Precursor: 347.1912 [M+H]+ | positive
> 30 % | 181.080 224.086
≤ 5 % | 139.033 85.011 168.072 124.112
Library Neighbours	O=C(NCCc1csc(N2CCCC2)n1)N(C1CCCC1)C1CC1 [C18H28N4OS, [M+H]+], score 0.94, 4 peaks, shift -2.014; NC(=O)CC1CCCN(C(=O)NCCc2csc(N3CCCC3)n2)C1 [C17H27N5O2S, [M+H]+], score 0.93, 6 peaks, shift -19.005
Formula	C18H26N4OS
Smiles	C1C=CCC2CN(C(=O)NCCc3csc(N4CCCC4)n3)CC12
Instrument	Bruker timsTOF Pro 2
Collision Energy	40 eV
Ccs	187.1
